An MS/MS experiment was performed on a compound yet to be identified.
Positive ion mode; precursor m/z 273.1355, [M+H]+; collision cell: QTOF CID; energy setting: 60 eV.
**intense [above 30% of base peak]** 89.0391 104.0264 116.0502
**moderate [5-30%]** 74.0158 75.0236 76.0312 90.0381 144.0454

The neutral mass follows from [M+H]+ as 273.1355 - 1.0073 = 272.1282 Da.
We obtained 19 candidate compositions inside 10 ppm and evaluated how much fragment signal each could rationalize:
C11H17FN4O3 -0.9 ppm, 95%
C6H18ClFN8O +2.2 ppm, 77%
C14H16N4O2 +3.3 ppm, 95%
C9H17ClN8 +6.4 ppm, 80%
C11H20N4O2S -9.1 ppm, 81%
Tie-break: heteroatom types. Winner C14H16N4O2 (+3.3 ppm, RDBE 9); runner-up C11H17FN4O3 needs more element kinds.
Main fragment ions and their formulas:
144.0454 C9H6NO+, loss of C5H11N3O
116.0502 C8H6N+, loss of C6H11N3O2
89.0391 C7H5+, loss of C7H12N4O2
76.0312 C6H4+, loss of C8H13N4O2
75.0236 C6H3+, loss of C8H14N4O2
74.0158 C6H2+, loss of C8H15N4O2
Fragment-to-structure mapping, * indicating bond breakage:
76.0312 *c1ccc(*)cc1
75.0236 *c1ccc(*)cc1
74.0158 *c1ccc(*)cc1
Result: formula C14H16N4O2, SMILES O=C(c1ccc(-n2ccnn2)cc1)N1CCCC1CO
Chiral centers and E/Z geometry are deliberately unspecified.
